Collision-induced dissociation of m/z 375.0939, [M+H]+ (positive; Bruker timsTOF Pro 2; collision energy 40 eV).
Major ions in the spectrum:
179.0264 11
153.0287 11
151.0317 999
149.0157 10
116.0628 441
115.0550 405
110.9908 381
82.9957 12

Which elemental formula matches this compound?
C19H19ClN2O2S
Which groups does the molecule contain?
amide; benzene ring; piperazine; thiophene; aryl chloride
Annotated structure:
O=C(c1ccsc1)N1CCN(C(=O)C2(c3cccc(Cl)c3)CC2)CC1
